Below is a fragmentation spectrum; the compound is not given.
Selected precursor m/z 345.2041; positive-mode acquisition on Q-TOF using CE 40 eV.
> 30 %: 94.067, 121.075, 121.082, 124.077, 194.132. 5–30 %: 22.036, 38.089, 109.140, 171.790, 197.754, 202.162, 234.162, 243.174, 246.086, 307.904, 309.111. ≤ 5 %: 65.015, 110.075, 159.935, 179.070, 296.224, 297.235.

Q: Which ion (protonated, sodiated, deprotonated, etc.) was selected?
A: [M+H]+
Q: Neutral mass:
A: 344.1961
Q: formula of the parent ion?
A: C17H25N6O2+
Q: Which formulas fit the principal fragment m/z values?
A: 194.132 C10H16N3O+, 124.077 C7H10NO+, 94.067 C6H8N+
Q: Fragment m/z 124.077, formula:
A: C7H10NO+
Q: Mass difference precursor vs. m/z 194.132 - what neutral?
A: C7H9N3O
Q: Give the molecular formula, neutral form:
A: C17H24N6O2
Q: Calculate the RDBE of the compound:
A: 9
Q: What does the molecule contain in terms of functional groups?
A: amide; lactam; pyrazole
Q: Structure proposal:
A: Cc1[nH]nc(C(=O)NCC2CCC(=O)N(C)C2c2cnn(C)c2)c1C
